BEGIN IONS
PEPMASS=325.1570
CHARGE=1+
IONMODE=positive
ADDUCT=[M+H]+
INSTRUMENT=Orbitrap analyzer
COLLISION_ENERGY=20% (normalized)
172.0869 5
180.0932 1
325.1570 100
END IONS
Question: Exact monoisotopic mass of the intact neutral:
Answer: 324.1499
Question: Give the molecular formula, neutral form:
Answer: C17H17FN6
Question: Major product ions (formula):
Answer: 172.0869 C10H10N3+
Question: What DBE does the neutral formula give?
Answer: 12
Question: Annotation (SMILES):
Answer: n1cnc(C2CC2)c(F)c1N1CCN(c2cccc(C#N)n2)CC1
Question: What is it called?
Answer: 6-[4-(6-Cyclopropyl-5-fluoropyrimidin-4-yl)piperazin-1-yl]pyridine-2-carbonitrile
